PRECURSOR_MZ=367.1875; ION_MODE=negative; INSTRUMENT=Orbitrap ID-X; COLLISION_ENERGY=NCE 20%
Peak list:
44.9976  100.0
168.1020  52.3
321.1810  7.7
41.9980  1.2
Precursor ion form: [M+HCOO]-. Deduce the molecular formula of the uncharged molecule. C17H26N2O4. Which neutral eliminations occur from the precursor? CH2O2 (formic acid from the adduct) to 321.1810. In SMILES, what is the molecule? COc1ccc(NC(=O)NCC(O)C2CCCCC2)c(OC)c1.
